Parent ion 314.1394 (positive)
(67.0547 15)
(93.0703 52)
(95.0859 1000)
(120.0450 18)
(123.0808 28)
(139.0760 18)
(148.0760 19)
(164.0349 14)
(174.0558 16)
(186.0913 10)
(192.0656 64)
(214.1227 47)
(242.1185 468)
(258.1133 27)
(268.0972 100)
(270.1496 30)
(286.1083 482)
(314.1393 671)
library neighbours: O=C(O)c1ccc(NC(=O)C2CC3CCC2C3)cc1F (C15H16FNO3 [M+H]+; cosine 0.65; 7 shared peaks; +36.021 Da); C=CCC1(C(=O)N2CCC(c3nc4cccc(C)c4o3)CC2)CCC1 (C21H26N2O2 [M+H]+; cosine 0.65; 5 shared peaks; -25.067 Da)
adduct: [M+H]+
candidate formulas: C11H25ClN3O3P (-0.3 ppm), C18H19NO4 (+2.3 ppm), C16H21F2NOS (+3.0 ppm), C13H17F2N5O2 (-9.3 ppm); 36 CHNOPSFCl formulas within 10 ppm
formula: C18H19NO4
smiles: CCOC(=O)c1ccc(N2C(=O)C3CC=C(C)CC3C2=O)cc1
instrument: Bruker timsTOF Pro 2
collision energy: 20 eV
ccs: 177.8
